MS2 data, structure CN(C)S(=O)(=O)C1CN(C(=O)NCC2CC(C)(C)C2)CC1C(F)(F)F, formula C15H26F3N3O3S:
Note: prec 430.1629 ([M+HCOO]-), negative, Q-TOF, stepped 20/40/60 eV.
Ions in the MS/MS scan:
              m/z RelativeIntensity        annotation
-----------------------------------------------------
           64.969                41             HO2S-
          108.012              1000         C2H6NO2S-
          136.038                21          C5H5F3N-
          167.121                51
          275.138               202      C13H18F3N2O-
          384.156               597    C15H25F3N3O3S-
          430.163               516
Collision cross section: 193.1
